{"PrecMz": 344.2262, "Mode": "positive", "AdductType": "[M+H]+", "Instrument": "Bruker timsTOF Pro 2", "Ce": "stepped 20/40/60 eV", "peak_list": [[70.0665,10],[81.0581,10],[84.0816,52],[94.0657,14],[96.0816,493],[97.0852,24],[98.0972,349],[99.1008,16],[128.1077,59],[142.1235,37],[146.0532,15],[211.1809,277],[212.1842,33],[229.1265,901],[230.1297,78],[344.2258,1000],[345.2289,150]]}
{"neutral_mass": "343.2184", "formula": "C16H27F2N5O", "smiles": "CC1CN(CC2CCCN2Cc2ncnn2CC(F)F)CC(C)O1"}
